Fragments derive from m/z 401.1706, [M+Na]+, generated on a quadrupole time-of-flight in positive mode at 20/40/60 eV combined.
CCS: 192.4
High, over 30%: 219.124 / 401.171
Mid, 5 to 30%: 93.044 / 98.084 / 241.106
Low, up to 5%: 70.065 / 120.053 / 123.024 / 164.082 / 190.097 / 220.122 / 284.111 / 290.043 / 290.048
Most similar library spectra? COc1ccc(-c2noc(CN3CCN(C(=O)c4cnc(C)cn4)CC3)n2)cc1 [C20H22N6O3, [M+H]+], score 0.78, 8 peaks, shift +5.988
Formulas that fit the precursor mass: C13H27F4N4O2P (+1.6 ppm), C20H22N6O2 (+2.5 ppm), C15H23ClN10 (+4.8 ppm), C14H27ClN6O4 (+8.3 ppm), C20H24F6 (+8.4 ppm); 80 CHNOPSFCl formulas within 10 ppm
What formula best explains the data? C20H22N6O2
Fragmentation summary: 241.106 C11H14N4NaO+, 219.124 C11H15N4O+, 98.084 C5H10N2+
Can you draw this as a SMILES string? Cc1ccc(-c2noc(CN3CCN(C(=O)c4cnc(C)cn4)CC3)n2)cc1
